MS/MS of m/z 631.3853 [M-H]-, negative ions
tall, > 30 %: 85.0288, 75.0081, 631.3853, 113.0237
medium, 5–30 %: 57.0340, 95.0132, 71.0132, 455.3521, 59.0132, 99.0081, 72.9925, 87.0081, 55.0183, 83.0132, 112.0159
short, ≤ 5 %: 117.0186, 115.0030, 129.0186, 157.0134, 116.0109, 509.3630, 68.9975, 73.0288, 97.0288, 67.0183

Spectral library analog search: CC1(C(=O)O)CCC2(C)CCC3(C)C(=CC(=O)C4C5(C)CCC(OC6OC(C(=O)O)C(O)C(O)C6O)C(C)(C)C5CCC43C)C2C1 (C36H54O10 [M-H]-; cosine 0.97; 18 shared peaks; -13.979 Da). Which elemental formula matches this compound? C36H56O9. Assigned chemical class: Terpene glycosides. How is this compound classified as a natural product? Terpenoids; Triterpenoids; Oleanane triterpenoids. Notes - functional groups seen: carboxylic acid, alcohol, glycoside. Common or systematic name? Calenduloside E. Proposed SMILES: CC1(C)CCC2(C(=O)O)CCC3(C)C(=CCC4C5(C)CCC(OC6OC(C(=O)O)C(O)C(O)C6O)C(C)(C)C5CCC43C)C2C1. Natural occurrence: Hedera taurica, Aralia elata, Hedera helix and 11 more. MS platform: Orbitrap ID-X. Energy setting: NCE 20/60 merged.
